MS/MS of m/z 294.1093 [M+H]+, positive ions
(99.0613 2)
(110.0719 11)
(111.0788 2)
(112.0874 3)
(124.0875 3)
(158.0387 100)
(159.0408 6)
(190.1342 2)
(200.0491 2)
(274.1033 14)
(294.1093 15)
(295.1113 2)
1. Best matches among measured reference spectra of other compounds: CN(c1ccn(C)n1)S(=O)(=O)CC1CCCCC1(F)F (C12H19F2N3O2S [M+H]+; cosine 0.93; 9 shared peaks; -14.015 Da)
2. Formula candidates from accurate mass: C9H11F4N7 (+2.8 ppm), C11H17F2N3O2S (+3.6 ppm), C10H19ClF3NO3 (+5.0 ppm), C13H24ClNS2 (-6.3 ppm); 33 CHNOPSFCl formulas within 10 ppm
3. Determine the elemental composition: C11H17F2N3O2S
4. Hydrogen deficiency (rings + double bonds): 4
5. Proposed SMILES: CN(c1ccn(C)n1)S(=O)(=O)CC1C(C)(C)C1(F)F
6. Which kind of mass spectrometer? Bruker timsTOF Pro 2
7. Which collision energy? 20 eV
